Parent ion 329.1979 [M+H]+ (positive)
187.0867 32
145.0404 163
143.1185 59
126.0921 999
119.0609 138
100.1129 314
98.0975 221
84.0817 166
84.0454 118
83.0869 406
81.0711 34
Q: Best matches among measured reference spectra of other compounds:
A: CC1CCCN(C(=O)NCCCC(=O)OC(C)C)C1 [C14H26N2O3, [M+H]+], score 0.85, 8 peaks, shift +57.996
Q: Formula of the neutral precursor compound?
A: C18H24N4O2
Q: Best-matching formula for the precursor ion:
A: C18H25N4O2+
Q: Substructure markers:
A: 84.0817 = tetrahydropyridinium (piperidine type)
Q: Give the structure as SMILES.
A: CC1CCCN(C(=O)NCC(C)c2nc(-c3ccccc3)no2)C1
Q: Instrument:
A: Bruker timsTOF Pro 2
Q: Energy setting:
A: 40 eV
Q: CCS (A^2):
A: 181.0
